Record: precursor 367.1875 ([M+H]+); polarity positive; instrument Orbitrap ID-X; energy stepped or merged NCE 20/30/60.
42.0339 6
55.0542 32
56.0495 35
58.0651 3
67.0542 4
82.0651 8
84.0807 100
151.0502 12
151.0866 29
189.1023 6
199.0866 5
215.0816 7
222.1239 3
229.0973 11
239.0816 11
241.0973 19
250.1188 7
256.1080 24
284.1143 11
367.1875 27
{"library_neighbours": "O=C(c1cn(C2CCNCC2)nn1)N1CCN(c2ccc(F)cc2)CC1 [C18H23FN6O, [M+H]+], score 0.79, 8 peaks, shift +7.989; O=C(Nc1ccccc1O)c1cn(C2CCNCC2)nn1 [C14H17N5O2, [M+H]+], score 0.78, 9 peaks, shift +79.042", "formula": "C19H22N6O2", "smiles": "Cc1nc(-c2cccc(NC(=O)c3cn(C4CCNCC4)nn3)c2)oc1C"}
